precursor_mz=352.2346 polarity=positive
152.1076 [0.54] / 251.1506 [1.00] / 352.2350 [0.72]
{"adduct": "[M+H]+", "neutral_mass": "351.2270", "candidate_formulas": "C17H29N5O3 (+0.8 ppm), C14H30FN5O4 (-2.4 ppm), C16H34ClN3O3 (-4.4 ppm), C16H33NO7 (+4.6 ppm); 17 CHNOPSFCl formulas within 10 ppm", "formula": "C17H29N5O3", "fragments": "251.1506 C12H19N4O2+; 152.1076 C9H14NO+", "smiles": "COC1CCN(C2CCCC2N(C)C(=O)CCn2ncn(C)c2=O)C1", "instrument": "Bruker timsTOF Pro 2", "collision_energy": "20 eV", "ccs": "175.5"}
